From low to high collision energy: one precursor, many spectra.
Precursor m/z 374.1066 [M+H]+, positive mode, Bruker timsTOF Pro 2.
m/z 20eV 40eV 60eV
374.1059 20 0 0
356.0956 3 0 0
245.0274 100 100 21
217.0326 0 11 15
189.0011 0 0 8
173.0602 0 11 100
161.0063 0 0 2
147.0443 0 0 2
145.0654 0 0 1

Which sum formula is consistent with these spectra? C19H19NO5S. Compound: 1-[5-(2,3-dihydro-1,4-benzodioxin-6-yl)thiophene-2-carbonyl]piperidine-3-carboxylic acid. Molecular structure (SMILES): O=C(O)C1CCCN(C(=O)c2ccc(-c3ccc4c(c3)OCCO4)s2)C1.
